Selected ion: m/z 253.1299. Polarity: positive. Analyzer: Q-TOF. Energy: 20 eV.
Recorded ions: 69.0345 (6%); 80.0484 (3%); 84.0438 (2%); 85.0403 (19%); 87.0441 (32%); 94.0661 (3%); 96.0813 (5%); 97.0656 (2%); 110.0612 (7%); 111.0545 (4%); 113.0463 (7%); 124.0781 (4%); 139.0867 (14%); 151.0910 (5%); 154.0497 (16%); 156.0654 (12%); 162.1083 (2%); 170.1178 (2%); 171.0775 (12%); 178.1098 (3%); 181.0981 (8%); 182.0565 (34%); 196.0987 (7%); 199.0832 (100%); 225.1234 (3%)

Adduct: [M+H]+
Fragments: 199.0832 C7H11N4O3+, 182.0565 C7H8N3O3+, 113.0463 C3H5N4O+, 87.0441 C4H7O2+, 69.0345 C4H5O+
Formula: C11H16N4O3
Groups: amide, alcohol
Smiles: CC=CCNC(=O)c1cn(C2COCC2O)nn1
